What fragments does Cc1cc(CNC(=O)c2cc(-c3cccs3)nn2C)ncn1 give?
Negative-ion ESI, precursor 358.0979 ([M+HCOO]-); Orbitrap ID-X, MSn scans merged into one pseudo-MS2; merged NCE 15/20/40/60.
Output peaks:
[148.052, 1000] "C7H6N3O-";[312.092, 495] "C15H14N5OS-";[107.991, 353];[54.035, 345];[163.034, 272] "C8H7N2S-";[56.980, 165];[120.057, 39] "C6H6N3-";[93.046, 35] "C5H5N2-";[44.998, 35]
